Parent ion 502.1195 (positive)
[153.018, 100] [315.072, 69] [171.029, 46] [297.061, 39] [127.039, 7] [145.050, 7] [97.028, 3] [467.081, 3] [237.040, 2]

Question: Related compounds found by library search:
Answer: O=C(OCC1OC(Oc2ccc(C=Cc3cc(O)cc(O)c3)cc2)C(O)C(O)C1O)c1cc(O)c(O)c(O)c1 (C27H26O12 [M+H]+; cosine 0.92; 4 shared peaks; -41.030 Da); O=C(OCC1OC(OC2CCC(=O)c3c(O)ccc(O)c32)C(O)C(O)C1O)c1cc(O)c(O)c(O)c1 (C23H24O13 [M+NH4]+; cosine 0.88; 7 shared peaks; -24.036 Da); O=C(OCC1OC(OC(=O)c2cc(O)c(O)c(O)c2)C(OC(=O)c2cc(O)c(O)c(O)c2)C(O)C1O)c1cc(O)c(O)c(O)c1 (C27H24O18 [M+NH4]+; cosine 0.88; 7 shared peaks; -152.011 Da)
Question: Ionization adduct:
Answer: [M+NH4]+
Question: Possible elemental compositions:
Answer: C20H20O14 (+0.8 ppm), C23H27ClFO2PS2 (-1.2 ppm), C22H18Cl2F4N4 (+2.5 ppm); 248 CHNOPSFCl formulas within 5 ppm
Question: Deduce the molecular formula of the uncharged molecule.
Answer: C20H20O14
Question: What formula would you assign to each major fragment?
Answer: 315.072 C13H15O9+, 297.061 C13H13O8+, 171.029 C7H7O5+, 153.018 C7H5O4+, 127.039 C6H7O3+
Question: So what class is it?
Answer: Phenylpropanoids and polyketides / Tannins
Question: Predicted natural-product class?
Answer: Shikimates and Phenylpropanoids / Phenolic acids (C6-C1) / Gallotannins
Question: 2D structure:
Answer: c1c(C(=O)OC2OC(COC(=O)c3cc(O)c(O)c(O)c3)C(O)C(O)C2O)cc(O)c(O)c1O
Question: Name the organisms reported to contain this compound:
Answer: Phyllanthus emblica, Terminalia chebula and 6 more
Question: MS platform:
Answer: Orbitrap ID-X
Question: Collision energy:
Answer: 20% (normalized)
